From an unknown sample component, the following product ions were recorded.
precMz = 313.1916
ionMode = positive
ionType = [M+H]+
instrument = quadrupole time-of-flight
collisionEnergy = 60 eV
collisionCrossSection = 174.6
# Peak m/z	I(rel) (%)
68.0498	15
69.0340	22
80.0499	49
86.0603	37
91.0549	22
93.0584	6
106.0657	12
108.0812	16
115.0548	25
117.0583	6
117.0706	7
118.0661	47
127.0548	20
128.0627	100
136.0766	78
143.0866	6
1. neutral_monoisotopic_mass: 312.1838
2. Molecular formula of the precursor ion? C19H25N2O2+
3. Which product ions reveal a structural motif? 91.0549 = benzyl/tropylium
4. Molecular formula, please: C19H24N2O2
5. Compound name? N-{[(2S,3R)-2-phenyloxolan-3-yl]methyl}-4-(1H-pyrrol-1-yl)butanamide
6. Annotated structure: O=C(CCCn1cccc1)NCC1CCOC1c1ccccc1
